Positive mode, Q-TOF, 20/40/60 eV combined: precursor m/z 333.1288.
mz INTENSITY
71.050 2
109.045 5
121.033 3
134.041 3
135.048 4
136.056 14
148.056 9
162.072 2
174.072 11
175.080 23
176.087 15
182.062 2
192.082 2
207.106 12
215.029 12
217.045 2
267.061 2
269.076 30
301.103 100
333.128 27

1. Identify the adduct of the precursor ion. [M+H]+
2. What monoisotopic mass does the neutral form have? 332.1206
3. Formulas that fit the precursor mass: C14H21FN2O4S (+2.8 ppm), C17H17F5O (+4.7 ppm), C9H24N4O5S2 (+8.2 ppm); 73 CHNOPSFCl formulas within 10 ppm
4. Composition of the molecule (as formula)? C14H21FN2O4S
5. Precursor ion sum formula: C14H22FN2O4S+
6. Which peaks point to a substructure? 109.045 = fluorobenzyl
7. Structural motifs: methoxy, aniline nitrogen, sulfonamide, benzene ring, pyrrolidine, aryl fluoride
8. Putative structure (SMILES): CNS(=O)(=O)c1ccc(N2CC(OC)CC2COC)c(F)c1
